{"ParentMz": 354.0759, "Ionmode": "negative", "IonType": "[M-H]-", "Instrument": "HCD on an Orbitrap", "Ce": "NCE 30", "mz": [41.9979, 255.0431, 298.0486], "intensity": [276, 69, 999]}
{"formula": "C17H14ClN5O2", "precursor_ion": "C17H13ClN5O2-", "diagnostic_ions": "41.9979 = cyanate", "groups": "alcohol, benzene ring, pyridine, pyrimidine, aryl chloride", "smiles": "O=c1c2cnc3nc(-c4ccc(Cl)cc4)nn3c2ccn1CCCO"}
